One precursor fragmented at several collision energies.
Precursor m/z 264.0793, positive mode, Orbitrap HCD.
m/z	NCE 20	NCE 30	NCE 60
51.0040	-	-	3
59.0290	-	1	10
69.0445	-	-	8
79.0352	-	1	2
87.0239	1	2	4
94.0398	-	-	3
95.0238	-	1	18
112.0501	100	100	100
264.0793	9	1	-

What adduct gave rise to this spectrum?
[M+H]+
Predicted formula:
C9H11F2N3O4
Suggested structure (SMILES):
Nc1ccn(C2OC(CO)C(O)C2(F)F)c(=O)n1
What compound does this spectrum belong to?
gemcitabine
Common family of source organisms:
Trichocomaceae
